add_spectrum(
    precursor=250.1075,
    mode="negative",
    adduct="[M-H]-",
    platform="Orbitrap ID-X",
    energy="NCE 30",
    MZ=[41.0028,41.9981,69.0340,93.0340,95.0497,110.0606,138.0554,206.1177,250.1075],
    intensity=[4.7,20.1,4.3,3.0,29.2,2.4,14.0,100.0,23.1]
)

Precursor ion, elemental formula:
C13H16NO4-
m/z 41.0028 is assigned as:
C2HO-
Q: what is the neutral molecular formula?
C13H17NO4
What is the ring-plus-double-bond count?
6
Which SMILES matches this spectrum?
Cc1cc(C)c(C(=O)N2CCC(C)(C(=O)O)C2)o1
